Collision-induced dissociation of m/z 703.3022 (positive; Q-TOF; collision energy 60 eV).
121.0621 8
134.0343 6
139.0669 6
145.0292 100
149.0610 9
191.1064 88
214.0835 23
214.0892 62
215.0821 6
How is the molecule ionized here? [2M+H]+
State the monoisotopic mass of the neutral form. 351.1471
Assigned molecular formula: C21H21NO4
Fragment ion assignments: 191.1064 C12H15O2+; 149.0610 C9H9O2+; 145.0292 C9H5O2+; 134.0343 C8H6O2+
Resolved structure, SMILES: COc1ccc(OC)c(C2CCCN2C(=O)c2cc3ccccc3o2)c1
